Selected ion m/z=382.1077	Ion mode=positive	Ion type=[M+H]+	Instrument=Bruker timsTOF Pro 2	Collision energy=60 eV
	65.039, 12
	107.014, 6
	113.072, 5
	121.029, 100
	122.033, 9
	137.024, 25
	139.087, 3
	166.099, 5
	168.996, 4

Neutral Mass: 381.0995
Formula: C16H19N3O6S
Precursor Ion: C16H20N3O6S+
Fragments: 121.029 C7H5O2+; 107.014 C6H3O2+; 65.039 C5H5+
Rdbe: 9
Smiles: CC(C)c1nnc(C2CN(S(=O)(=O)c3ccc4c(c3)OCO4)CCO2)o1
